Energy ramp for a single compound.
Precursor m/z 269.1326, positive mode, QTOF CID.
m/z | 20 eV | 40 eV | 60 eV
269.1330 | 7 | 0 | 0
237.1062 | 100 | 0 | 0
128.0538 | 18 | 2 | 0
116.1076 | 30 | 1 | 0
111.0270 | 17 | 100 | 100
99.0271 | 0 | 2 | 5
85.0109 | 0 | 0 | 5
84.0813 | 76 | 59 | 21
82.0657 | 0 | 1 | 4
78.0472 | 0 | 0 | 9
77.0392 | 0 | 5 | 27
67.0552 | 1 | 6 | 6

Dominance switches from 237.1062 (C12H17N2OS+) to 111.0270 (C6H7S+) across the collision energy range.
Adduct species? [M+H]+
Key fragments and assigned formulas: 237.1062 C12H17N2OS+; 128.0538 C6H10NS+; 116.1076 C6H14NO+; 111.0270 C6H7S+; 84.0813 C5H10N+
Formula: C13H20N2O2S
Proposed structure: COC1(CNC(=O)NCCc2ccsc2)CCC1
